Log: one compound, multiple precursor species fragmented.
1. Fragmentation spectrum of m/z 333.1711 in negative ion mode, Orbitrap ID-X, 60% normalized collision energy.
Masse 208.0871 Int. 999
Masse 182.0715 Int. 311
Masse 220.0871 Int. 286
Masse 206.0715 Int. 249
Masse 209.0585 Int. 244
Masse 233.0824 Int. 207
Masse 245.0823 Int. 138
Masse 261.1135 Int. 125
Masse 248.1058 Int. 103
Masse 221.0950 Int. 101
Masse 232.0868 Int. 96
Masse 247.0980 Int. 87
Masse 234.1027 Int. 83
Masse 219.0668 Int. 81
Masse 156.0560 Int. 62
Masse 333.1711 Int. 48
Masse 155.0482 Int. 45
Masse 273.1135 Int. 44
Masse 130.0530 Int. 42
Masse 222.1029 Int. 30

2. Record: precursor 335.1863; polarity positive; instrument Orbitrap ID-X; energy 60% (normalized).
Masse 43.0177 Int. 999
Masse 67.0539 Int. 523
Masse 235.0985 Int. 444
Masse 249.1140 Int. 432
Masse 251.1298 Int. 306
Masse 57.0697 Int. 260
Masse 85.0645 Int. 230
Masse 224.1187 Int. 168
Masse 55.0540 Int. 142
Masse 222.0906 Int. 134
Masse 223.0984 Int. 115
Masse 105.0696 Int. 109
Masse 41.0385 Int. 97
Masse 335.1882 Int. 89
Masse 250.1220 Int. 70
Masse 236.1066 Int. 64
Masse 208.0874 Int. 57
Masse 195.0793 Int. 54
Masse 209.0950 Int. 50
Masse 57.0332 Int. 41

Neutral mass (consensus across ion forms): 334.1784 from 333.1711 as [M-H]-; 334.1790 from 335.1863 as [M+H]+
{"formula": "C20H22N4O", "fragments": "from the [M-H]- precursor, 245.0823 C15H9N4-; 233.0824 C14H9N4-; 220.0871 C14H10N3-; 208.0871 C13H10N3-; 206.0715 C13H8N3-", "smiles": "CCc1c(C)c(C#N)c2nc3ccccc3n2c1NCC1CCCO1"}
